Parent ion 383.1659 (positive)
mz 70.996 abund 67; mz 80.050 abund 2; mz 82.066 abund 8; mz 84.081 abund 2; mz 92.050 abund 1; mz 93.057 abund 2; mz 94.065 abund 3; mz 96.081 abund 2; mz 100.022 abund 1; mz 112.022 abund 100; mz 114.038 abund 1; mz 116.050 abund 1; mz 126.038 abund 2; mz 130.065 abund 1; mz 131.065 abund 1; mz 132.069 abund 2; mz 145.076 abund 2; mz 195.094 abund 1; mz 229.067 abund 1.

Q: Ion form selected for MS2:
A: [M+H]+
Q: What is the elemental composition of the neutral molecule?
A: C19H22N6OS
Q: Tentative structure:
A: Cc1nc(CN2CCC(C(=O)Nc3cccc(-n4ccnn4)c3)CC2)cs1
Q: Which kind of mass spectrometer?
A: Bruker timsTOF Pro 2
Q: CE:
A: 60 eV
Q: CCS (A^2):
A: 192.2
